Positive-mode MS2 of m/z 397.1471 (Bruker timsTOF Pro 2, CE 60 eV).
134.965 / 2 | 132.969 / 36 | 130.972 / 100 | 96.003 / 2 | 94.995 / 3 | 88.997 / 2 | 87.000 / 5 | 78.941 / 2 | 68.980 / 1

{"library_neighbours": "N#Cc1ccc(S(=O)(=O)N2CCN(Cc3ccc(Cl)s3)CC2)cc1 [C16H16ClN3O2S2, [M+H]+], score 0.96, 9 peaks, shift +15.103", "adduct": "[M+H]+", "formula": "C18H25ClN4O2S", "fragments": "130.972 C5H4ClS+, 94.995 C5H3S+", "rdbe": "8", "groups": "amide, tertiary amine, piperazine, thiophene, aryl chloride", "smiles": "CC(C)(C)c1noc(CCC(=O)N2CCN(Cc3ccc(Cl)s3)CC2)n1", "name": "3-(3-tert-butyl-1,2,4-oxadiazol-5-yl)-1-{4-[(5-chlorothiophen-2-yl)methyl]piperazin-1-yl}propan-1-one"}
